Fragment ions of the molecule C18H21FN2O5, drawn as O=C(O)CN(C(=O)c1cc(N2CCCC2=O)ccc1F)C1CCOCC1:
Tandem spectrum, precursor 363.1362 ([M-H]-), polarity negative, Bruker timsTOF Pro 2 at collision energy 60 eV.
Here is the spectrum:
tall: m/z 158.0603 [C10H8NO-]
medium: m/z 178.0663	166.0703	130.0632 [C6H10O3-]	75.0246
short: m/z 216.0692	214.0774	103.0550
